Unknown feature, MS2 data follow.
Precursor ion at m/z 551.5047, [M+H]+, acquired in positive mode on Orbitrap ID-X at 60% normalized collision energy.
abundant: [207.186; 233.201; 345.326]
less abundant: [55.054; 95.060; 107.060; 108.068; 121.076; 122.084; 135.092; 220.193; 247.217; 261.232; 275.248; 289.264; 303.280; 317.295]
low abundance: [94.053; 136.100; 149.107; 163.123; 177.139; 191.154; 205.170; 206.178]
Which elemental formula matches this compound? C36H62N4. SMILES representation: CCCCCCCCN=c1ccn(CCCCCCCCCCn2ccc(=NCCCCCCCC)cc2)cc1. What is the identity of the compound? Octenidine.
